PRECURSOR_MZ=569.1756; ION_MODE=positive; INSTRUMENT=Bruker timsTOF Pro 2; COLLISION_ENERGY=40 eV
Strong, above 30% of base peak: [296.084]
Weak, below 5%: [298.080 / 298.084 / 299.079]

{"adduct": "[2M+Na]+", "formula": "C14H15N3OS"}
